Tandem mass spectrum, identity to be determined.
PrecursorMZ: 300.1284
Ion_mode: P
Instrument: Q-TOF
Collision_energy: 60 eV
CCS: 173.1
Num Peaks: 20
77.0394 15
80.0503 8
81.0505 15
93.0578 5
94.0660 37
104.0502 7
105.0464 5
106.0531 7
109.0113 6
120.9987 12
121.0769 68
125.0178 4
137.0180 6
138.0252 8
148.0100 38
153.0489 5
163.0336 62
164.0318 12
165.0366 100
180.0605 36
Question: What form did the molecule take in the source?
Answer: [M+H]+
Question: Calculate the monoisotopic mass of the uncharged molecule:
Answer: 299.1205
Question: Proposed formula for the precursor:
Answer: C15H18N5S+
Question: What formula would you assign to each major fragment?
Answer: 165.0366 C7H7N3S+, 163.0336 C8H7N2S+, 148.0100 C7H4N2S+, 121.0769 C7H9N2+, 94.0660 C6H8N+
Question: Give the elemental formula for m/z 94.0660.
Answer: C6H8N+
Question: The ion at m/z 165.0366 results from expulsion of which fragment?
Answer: C8H11N2
Question: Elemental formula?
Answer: C15H17N5S
Question: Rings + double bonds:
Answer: 10
Question: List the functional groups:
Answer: thiophene, pyrazole, pyrimidine
Question: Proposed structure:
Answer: C1(Nc2ncnc3sc(CC)cc23)CCCc2cn[nH]c21
Question: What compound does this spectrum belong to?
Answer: N-{6-ethylthieno[2,3-d]pyrimidin-4-yl}-4,5,6,7-tetrahydro-1H-indazol-7-amine
